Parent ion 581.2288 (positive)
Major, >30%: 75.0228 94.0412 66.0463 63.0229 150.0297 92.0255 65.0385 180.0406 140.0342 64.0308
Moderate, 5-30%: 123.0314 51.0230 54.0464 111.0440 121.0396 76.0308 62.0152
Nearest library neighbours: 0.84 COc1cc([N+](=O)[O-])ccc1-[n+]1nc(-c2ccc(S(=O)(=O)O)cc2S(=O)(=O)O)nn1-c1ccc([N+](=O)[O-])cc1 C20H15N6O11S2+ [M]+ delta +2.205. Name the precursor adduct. [M+Na]+. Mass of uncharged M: 558.2391. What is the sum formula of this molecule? C30H31FN6O4. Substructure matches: amide; methoxy; benzene ring; pyrazole; aryl fluoride. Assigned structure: COc1c(C)cc(NC(=O)c2nn(Cc3ccc(F)cc3)c3c2CN(C(=O)c2ccc[nH]2)CC3(C)C(N)=O)cc1C. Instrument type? Orbitrap ID-X, MSn scans merged into one pseudo-MS2. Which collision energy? merged NCE 20/40/45/60.
